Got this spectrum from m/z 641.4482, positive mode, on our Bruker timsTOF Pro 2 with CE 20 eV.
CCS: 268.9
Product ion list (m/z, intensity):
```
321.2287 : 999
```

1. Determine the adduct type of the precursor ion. [2M+H]+
2. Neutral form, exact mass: 320.2212
3. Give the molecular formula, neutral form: C17H28N4O2
4. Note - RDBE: 6
